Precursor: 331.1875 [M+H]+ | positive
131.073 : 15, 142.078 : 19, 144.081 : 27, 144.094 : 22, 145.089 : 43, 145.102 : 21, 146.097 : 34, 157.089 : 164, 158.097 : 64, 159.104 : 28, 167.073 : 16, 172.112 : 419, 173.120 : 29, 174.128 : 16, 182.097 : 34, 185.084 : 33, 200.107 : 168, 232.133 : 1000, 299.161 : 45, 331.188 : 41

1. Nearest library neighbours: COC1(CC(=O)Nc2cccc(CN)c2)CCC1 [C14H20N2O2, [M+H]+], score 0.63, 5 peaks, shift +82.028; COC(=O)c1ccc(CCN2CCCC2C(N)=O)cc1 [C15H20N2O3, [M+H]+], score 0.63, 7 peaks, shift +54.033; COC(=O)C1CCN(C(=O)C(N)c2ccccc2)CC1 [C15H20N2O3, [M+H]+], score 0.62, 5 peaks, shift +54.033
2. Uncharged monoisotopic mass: 330.1804
3. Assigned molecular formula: C16H22N6O2
4. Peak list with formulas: 299.161 C15H19N6O+, 232.133 C14H18NO2+, 200.107 C13H14NO+, 182.097 C13H12N+, 172.112 C12H14N+, 158.097 C11H12N+, 157.089 C11H11N+, 145.089 C10H11N+
5. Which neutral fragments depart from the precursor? CH4O (methanol) to 299.161
6. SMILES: n1(C)nnc(NC2CCCN(C(=O)OC)c3c(C)cc(C)cc32)n1
7. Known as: methyl 7,9-dimethyl-5-((2-methyl-2H-tetrazol-5-yl)amino)-2,3,4,5-tetrahydro-1H-benzo[b]azepine-1-carboxylate
8. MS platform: Orbitrap ID-X
9. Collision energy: stepped or merged NCE 15/20/60
